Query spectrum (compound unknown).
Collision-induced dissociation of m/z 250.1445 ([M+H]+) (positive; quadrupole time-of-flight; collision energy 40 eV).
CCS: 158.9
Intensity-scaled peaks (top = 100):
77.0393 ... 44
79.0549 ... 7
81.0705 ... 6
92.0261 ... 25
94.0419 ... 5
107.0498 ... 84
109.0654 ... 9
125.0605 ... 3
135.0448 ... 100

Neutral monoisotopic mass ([M+H]+): 250.1445 - 1.0073 = 249.1372 Da
Even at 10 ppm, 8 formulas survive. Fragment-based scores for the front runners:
C7H19N7OS +0.2 ppm, 10%
C14H19NO3 +2.9 ppm, 100%
C12H16FN5 -7.0 ppm, 20%
C8H20N5O2P +7.1 ppm, 26%
C7H16FN7O2 +9.1 ppm, 55%
Assigned: C14H19NO3; ppm error +2.9; rings + double bonds 6.
Main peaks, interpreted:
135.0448 C8H7O2+, loss of C6H13NO; methylenedioxybenzyl or methoxybenzoyl
109.0654 C7H9O+, loss of C7H11NO2
107.0498 C7H7O+, loss of C7H13NO2
92.0261 C6H4O+, loss of C8H16NO2
81.0705 C6H9+, loss of C8H11NO3
79.0549 C6H7+, loss of C8H13NO3
77.0393 C6H5+, loss of C8H15NO3; phenyl
Substructures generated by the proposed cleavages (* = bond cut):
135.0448 *C(=O)c1cccc(OC)c1
109.0654 *c1cccc(OC)c1
107.0498 *c1cccc(OC)c1
92.0261 *Oc1cccc(*)c1
Result: rac-N-[(1R,2S)-2-(hydroxymethyl)cyclopentyl]-3-methoxybenzamide | C14H19NO3 | COc1cccc(C(=O)NC2CCCC2CO)c1
